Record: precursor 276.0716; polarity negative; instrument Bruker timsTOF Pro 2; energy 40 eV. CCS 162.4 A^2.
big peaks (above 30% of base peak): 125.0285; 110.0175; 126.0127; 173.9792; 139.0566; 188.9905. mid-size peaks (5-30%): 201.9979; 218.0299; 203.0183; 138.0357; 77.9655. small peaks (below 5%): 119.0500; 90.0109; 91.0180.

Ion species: [M-H]-. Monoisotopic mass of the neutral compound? 277.0784. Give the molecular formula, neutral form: C11H16FNO4S. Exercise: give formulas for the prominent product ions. 201.9979 C7H5FNO3S-; 188.9905 C6H4FNO3S-; 173.9792 C6H3FO3S-; 139.0566 C8H8FO-; 110.0175 C6H3FO-. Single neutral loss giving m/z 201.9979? C4H10O. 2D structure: CCOc1cc(S(=O)(=O)NCC(C)O)ccc1F. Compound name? 3-ethoxy-4-fluoro-N-(2-hydroxypropyl)benzene-1-sulfonamide.
